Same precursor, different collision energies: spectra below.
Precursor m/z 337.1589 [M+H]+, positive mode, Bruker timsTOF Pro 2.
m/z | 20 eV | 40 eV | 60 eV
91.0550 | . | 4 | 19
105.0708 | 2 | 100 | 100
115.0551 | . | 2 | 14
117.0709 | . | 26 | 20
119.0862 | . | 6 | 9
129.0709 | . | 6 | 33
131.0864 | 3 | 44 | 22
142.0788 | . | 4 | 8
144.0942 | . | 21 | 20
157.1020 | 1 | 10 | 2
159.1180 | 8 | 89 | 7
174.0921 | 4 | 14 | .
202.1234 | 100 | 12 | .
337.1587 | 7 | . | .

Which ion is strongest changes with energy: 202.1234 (C13H16NO+) at the low end, 105.0708 (C8H9+) at the high end.
Determine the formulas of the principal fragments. 202.1234 C13H16NO+; 174.0921 C11H12NO+; 159.1180 C12H15+; 144.0942 C11H12+; 131.0864 C10H11+; 129.0709 C10H9+; 117.0709 C9H9+; 115.0551 C9H7+
Formula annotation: C17H24N2O3S
Enter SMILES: Cc1ccccc1C1CCN(C(=O)NC2CCS(=O)(=O)C2)CC1
What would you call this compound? N-(1,1-dioxo-1lambda6-thiolan-3-yl)-4-(2-methylphenyl)piperidine-1-carboxamide
